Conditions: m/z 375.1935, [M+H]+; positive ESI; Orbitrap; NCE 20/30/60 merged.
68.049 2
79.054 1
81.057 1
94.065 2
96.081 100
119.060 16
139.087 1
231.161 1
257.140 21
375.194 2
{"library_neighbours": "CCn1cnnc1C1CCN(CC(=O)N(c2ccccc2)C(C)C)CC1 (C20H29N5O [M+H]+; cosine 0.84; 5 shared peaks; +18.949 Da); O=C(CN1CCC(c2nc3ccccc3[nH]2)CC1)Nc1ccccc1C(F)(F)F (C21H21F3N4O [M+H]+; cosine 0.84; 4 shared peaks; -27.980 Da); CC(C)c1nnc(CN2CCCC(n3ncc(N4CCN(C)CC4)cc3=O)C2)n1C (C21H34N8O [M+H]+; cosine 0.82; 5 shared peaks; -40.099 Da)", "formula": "C21H22N6O", "class": "N-phenylureas", "smiles": "c1(C2CC(NC(=O)Nc3ccc(C#N)cc3)CCN2C)nc2ccccc2[nH]1", "name": "Glasdegib"}
